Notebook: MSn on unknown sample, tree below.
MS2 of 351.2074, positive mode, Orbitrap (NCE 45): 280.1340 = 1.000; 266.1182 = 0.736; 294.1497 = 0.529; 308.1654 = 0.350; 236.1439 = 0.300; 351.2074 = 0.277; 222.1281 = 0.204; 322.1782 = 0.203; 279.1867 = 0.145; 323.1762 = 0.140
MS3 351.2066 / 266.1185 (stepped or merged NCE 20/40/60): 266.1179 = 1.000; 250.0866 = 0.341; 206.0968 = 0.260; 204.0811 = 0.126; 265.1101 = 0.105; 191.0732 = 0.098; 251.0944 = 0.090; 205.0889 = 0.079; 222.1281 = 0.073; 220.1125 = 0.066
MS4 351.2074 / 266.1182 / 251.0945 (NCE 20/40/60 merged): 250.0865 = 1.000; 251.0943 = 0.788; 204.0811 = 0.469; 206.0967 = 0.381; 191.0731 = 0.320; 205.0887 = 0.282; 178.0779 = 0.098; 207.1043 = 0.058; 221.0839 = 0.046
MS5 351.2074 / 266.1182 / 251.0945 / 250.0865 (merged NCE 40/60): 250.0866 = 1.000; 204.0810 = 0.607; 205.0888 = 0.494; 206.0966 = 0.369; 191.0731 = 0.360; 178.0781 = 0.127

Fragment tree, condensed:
C22H27N2O2+, minus C5H11N gives C17H16NO2+, minus CH3 gives C16H13NO2+, minus H gives C16H12NO2+
1. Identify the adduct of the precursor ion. [M+H]+
2. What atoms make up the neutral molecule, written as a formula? C22H26N2O2
3. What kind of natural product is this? Alkaloids > Tryptophan alkaloids > Aspidosperma type
4. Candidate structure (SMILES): n12c3c(c4ccccc41)CCN1CCCC(CC)(C=C2C(=O)OCC)C31
5. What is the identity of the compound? vinpocetine
6. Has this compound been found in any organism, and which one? Catharanthus roseus
